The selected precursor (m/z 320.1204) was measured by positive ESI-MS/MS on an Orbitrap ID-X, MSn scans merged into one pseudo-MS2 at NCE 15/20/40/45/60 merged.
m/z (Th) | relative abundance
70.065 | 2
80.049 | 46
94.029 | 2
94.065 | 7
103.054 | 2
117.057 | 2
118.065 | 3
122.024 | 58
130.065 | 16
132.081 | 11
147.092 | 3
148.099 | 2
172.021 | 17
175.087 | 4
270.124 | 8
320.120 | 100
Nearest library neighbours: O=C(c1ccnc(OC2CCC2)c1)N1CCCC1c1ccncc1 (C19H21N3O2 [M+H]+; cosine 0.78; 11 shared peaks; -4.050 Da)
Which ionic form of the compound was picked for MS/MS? [M+H]+
exact_mass_neutral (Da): 319.1132
Chemical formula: C16H15F2N3O2
Peak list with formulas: 172.021 C7H4F2NO2+, 132.081 C9H10N+, 130.065 C9H8N+, 122.024 C6H4NO2+, 80.049 C5H6N+
Give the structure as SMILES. c1(OC(F)F)ccc(C(=O)N2CCCC2c2ccncc2)cn1
